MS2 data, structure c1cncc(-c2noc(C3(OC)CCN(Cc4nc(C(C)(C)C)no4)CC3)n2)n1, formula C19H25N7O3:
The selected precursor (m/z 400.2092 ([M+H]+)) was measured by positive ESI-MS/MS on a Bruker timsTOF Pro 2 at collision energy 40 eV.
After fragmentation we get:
Ion m/z:
97.066 99.082 110.061 122.061 126.092 133.052 173.083 201.078 214.110 242.105 244.120 274.131
INTENSITY:
2 2 5 2 20 9 7 22 4 10 24 100
assignment:
[C6H9O+] [C6H11O+] [C6H8NO+] [C7H8NO+] [C7H12NO+] [C6H5N4+] [C9H9N4+] [C10H9N4O+] [C11H12N5+] [C12H12N5O+] [C12H14N5O+] [C13H16N5O2+]
CCS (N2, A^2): 198.5
